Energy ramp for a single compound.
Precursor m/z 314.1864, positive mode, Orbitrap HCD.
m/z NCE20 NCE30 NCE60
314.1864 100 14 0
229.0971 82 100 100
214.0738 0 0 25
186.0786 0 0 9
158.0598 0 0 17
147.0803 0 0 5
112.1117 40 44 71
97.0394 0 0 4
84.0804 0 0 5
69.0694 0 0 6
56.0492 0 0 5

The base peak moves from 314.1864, C18H24N3O2+, at the lowest energy to 229.0971, C13H13N2O2+, at the highest.
{"adduct": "[M+H]+", "fragments": "229.0971 C13H13N2O2+; 214.0738 C12H10N2O2+; 112.1117 C7H14N+", "formula": "C18H23N3O2", "smiles": "c1cc(-c2cc(=O)n(CCN3CCCCC3)cn2)ccc1OC"}
